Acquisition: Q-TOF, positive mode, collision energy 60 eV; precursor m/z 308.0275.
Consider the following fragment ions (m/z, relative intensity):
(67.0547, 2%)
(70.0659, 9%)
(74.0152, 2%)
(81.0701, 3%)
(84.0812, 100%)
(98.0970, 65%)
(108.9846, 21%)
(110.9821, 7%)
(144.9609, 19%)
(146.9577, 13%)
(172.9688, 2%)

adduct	[M+H]+
neutral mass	307.0201
precursor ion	C12H16Cl2NO2S+
fragments	144.9609 C6H3Cl2+; 108.9846 C6H2Cl+; 98.0970 C6H12N+; 84.0812 C5H10N+; 70.0659 C4H8N+
diagnostic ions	84.0812 = tetrahydropyridinium (piperidine type)
formula	C12H15Cl2NO2S
rdbe	5
groups	sulfonamide; benzene ring; piperidine; aryl chloride
smiles	CC1CCCN(S(=O)(=O)c2ccc(Cl)c(Cl)c2)C1
name	1-(3,4-dichlorobenzenesulfonyl)-3-methylpiperidine
